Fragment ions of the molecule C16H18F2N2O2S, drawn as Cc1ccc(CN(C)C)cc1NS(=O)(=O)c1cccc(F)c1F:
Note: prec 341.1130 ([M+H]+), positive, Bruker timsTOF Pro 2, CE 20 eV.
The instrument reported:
m/z rel_int Annotation
119.073 3 C8H9N+
296.056 100 C14H12F2NO2S+
298.054 7
341.113 57 C16H19F2N2O2S+
Collision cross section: 170.9
